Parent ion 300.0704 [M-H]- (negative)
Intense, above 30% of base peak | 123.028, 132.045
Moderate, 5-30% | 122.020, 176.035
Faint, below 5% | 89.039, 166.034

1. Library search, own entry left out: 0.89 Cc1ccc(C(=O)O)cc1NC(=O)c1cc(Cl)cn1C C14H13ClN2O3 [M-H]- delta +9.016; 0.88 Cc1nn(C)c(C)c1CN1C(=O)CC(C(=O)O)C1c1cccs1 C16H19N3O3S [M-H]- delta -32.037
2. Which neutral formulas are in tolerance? C16H15NO3S (+1.4 ppm), C11H10F3N5O2 (-3.3 ppm), C7H20N5O2PS2 (-6.4 ppm), C16H12FNO4 (+8.8 ppm); 46 CHNOPSFCl formulas within 10 ppm
3. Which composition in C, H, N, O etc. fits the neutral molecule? C16H15NO3S
4. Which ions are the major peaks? 176.035 C9H6NO3-; 132.045 C8H6NO-; 123.028 C7H7S-; 122.020 C7H6S-
5. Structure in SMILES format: Cc1ccc(C(=O)O)cc1NC(=O)c1sccc1C1CC1
6. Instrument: Bruker timsTOF Pro 2
7. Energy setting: 40 eV
8. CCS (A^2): 179.7
